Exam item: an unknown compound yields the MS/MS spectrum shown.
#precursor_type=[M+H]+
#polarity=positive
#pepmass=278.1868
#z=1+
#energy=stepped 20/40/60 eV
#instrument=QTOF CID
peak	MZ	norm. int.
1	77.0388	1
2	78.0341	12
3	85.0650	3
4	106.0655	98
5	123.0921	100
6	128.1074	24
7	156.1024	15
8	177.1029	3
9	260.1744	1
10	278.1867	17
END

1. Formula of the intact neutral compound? C15H23N3O2
2. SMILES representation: CC(NC(=O)C(C)(C)C)C(=O)NC(C)c1ccccn1
